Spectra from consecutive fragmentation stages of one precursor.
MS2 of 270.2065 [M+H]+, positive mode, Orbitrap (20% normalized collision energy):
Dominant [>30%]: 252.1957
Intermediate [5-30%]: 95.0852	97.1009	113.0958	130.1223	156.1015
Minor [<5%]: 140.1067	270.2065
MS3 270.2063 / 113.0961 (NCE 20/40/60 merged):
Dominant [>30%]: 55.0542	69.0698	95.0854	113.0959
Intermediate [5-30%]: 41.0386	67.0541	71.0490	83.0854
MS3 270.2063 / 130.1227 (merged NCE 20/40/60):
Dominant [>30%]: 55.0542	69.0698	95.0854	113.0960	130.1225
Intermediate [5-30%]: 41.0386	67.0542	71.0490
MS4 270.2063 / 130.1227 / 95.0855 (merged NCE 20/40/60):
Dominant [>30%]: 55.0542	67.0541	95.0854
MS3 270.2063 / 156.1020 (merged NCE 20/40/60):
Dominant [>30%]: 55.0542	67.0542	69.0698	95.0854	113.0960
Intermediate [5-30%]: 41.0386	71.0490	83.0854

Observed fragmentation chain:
C15H28NO3+, minus C8H15NO2 gives C7H13O+
C15H28NO3+, minus C8H12O2 gives C7H16NO+, minus H5NO gives C7H11+
C15H28NO3+, minus C7H14O gives C8H14NO2+
Question: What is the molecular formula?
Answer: C15H27NO3
Question: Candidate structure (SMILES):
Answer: CC(NC(=O)CC1(O)CCCCC1)C1CCOCC1
